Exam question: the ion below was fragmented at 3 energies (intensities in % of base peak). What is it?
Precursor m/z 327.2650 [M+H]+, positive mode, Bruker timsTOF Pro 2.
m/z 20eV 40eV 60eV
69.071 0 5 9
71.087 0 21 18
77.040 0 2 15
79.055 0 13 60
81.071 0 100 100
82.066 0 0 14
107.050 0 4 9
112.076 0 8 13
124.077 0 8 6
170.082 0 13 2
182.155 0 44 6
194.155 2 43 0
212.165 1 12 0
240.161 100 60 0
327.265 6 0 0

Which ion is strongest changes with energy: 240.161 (C13H22NO3+) at the low end, 81.071 (C6H9+) at the high end.
Q: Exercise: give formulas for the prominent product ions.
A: 240.161 C13H22NO3+, 212.165 C12H22NO2+, 194.155 C12H20NO+, 182.155 C11H20NO+, 170.082 C8H12NO3+, 112.076 C6H10NO+, 82.066 C5H8N+, 81.071 C6H9+
Q: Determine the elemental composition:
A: C18H34N2O3
Q: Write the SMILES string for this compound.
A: CC(C)(C)CNC(=O)CC1(C(=O)NCC(C)(C)C)CCOCC1
